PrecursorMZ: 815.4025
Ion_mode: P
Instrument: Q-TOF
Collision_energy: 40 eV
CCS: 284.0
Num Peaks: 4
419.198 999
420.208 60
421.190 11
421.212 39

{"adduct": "[2M+Na]+", "formula": "C20H32N2O4S"}
